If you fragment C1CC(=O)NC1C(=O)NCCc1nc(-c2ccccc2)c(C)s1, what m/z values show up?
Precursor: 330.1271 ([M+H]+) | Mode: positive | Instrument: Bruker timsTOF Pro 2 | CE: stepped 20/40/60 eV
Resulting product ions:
strong [over 30%]: 202.069 [C12H12NS+]; 330.127 [C17H20N3O2S+] | medium [5 to 30%]: 105.070; 115.055; 116.062; 134.019; 149.042; 190.069 [C11H12NS+]; 204.066 | weak [up to 5%]: 84.044 [C4H6NO+]; 147.026; 148.034; 219.095 [C12H15N2S+]; 229.080 [C13H13N2S+]
